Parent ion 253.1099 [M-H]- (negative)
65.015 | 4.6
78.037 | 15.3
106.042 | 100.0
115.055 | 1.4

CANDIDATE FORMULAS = C14H14N4O (+1.6 ppm), C10H19FO6 (+2.4 ppm), C8H16F2N4O3 (-7.4 ppm), C7H11FN10 (+7.7 ppm), C11H20F2O2S (+7.7 ppm); 15 CHNOPSFCl formulas within 10 ppm
FORMULA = C14H14N4O
FRAGMENTS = 65.015 C3HN2-
SMILES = Cc1cc(-c2nc(CCc3ccccc3)no2)n[nH]1
INSTRUMENT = Bruker timsTOF Pro 2
COLLISION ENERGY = 60 eV
CCS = 168.2
